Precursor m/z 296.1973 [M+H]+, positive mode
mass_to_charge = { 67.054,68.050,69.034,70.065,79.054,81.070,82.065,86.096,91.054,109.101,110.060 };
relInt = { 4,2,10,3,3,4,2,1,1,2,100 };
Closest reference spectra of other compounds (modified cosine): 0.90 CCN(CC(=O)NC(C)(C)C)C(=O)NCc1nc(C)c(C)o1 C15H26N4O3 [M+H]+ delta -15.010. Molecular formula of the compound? C15H25N3O3. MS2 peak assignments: 110.060 C6H8NO+, 81.070 C6H9+, 69.034 C4H5O+. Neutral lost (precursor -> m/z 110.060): C9H18N2O2. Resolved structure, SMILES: Cc1nc(CNC(=O)NC2CC(C)(C)OC2(C)C)oc1C. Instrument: Bruker timsTOF Pro 2. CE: 60 eV. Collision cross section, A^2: 172.4.
